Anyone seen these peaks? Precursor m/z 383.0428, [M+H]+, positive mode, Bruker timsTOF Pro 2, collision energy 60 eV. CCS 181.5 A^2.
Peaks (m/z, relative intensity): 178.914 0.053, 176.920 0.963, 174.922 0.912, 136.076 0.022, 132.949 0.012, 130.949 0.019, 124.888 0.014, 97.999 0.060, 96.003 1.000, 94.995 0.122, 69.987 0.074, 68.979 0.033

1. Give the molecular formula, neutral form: C16H19BrN2O2S
2. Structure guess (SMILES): COc1ccc(NC(=O)C(C)N(C)Cc2ccc(Br)s2)cc1
